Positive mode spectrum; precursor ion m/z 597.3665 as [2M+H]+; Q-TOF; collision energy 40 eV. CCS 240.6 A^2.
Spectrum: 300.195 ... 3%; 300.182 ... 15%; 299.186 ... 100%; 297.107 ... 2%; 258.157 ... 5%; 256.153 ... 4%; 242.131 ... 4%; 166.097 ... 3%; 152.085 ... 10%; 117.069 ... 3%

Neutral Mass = 298.1794
Formula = C17H22N4O
Fragments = 299.186 C17H23N4O+; 242.131 C14H16N3O+; 117.069 C9H9+
Rdbe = 9
Groups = amide; tertiary amine; benzene ring; piperazine; pyrazole
Smiles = Cc1cc(C(=O)N2CCN(C)C(Cc3ccccc3)C2)n[nH]1
